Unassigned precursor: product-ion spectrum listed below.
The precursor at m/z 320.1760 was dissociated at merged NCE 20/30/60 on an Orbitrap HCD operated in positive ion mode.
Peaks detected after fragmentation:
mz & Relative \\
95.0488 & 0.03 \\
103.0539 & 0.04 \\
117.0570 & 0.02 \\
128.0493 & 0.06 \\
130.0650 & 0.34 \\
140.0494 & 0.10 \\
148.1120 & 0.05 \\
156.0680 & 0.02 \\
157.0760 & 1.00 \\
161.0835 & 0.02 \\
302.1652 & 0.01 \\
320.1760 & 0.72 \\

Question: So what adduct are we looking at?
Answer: [M+H]+
Question: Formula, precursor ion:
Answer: C20H22N3O+
Question: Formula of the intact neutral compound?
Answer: C20H21N3O
Question: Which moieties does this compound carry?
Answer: amide, benzene ring, pyrazole
Question: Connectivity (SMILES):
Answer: Cc1cc(C)c(NC(=O)Cn2ccc(-c3ccccc3)n2)c(C)c1
